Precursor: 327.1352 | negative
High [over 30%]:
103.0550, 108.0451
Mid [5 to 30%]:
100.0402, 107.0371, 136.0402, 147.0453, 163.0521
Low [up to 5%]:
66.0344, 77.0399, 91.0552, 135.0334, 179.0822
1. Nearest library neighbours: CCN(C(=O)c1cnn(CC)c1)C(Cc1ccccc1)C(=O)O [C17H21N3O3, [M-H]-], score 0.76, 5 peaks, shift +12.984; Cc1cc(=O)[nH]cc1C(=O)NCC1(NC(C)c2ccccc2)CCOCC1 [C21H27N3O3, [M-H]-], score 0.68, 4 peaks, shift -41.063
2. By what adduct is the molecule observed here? [M-H]-
3. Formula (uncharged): C18H20N2O4
4. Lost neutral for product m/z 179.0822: C9H8O2
5. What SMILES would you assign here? CCN(C(=O)c1ccc(C)[nH]c1=O)C(Cc1ccccc1)C(=O)O
6. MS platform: Bruker timsTOF Pro 2
7. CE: 60 eV
8. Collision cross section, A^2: 173.1
